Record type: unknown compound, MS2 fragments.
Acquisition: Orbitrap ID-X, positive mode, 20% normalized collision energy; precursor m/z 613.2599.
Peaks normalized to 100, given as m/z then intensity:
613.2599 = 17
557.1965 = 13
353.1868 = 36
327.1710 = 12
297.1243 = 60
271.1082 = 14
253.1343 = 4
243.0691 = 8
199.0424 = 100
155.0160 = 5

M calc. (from [M+H]+): 613.2599 - 1.0073 = 612.2526 Da
Candidate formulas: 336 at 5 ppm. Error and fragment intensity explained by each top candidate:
C27H42Cl2N8O2S -0.4 ppm, 100%
C22H41FN8O7S2 +0.4 ppm, 100%
C32H40N2O8S +3.4 ppm, 100%
Result: C32H40N2O8S (+3.4 ppm, RDBE 14). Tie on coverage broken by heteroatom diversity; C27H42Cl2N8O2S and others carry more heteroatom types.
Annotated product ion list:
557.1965 C28H33N2O8S+, loss of butene (C4H8)
353.1868 C21H25N2O3+, loss of C11H16O5S
327.1710 C19H23N2O3+, loss of C13H18O5S
297.1243 C17H17N2O3+, loss of C15H24O5S
271.1082 C15H15N2O3+, loss of C17H26O5S
243.0691 C11H15O4S+, loss of C21H26N2O4
199.0424 C9H11O3S+, loss of C23H30N2O5
Substructures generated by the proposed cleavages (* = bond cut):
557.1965 *OC(=O)N(C)c1ccc(C=Cc2ccc(OCCOCCOCCOS(=O)(=O)c3ccc(C)cc3)nc2)cc1
353.1868 *CCOc1ccc(C=Cc2ccc(N(C)C(=O)OC(C)(C)C)cc2)cn1
327.1710 *Oc1ccc(C=Cc2ccc(N(C)C(=O)OC(C)(C)C)cc2)cn1
271.1082 *OC(=O)N(C)c1ccc(C=Cc2ccc(O*)nc2)cc1
Spectrum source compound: Cc1ccc(S(=O)(=O)OCCOCCOCCOc2ccc(C=Cc3ccc(N(C)C(=O)OC(C)(C)C)cc3)cn2)cc1, C32H40N2O8S.
